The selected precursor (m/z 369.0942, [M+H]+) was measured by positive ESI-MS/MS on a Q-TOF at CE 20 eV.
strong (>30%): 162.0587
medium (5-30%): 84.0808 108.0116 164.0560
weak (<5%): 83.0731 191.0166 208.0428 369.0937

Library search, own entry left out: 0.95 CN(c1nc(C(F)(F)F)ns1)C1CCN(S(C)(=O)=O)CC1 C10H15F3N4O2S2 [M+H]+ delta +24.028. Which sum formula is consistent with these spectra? C16H20N2O4S2. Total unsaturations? 8. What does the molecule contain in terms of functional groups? sulfonamide; benzene ring; piperidine. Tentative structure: N1(S(C)(=O)=O)CCC(NS(=O)(=O)c2ccc3ccccc3c2)CC1. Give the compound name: N-(1-methanesulfonylpiperidin-4-yl)naphthalene-2-sulfonamide.
